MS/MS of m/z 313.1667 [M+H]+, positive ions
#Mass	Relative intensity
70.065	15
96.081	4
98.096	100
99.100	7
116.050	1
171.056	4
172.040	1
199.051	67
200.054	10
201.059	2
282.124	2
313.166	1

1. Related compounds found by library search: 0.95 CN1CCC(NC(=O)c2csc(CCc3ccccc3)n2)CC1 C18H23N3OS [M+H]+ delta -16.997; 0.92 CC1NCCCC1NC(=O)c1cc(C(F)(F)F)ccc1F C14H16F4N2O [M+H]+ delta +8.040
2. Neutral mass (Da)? 312.1586
3. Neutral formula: C17H20N4O2
4. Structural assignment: c1(C(=O)NC2CCCN(C)C2)cccnc1Oc1cccnc1
5. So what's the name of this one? N-(1-methylpiperidin-3-yl)-2-(pyridin-3-yloxy)pyridine-3-carboxamide
6. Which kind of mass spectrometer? Bruker timsTOF Pro 2
7. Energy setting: 40 eV
8. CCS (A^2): 179.3
